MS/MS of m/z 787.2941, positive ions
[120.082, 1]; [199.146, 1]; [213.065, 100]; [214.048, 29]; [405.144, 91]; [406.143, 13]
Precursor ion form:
[2M+Na]+
From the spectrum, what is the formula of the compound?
C21H22N2O5
Q: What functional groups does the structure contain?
carboxylic acid; amide; lactam; methoxy; benzene ring
Structure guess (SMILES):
COc1cccc(C(C)(CC(=O)O)NC(=O)CN2Cc3ccccc3C2=O)c1
Instrument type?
Bruker timsTOF Pro 2
Which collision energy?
60 eV
Collision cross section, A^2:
270.3
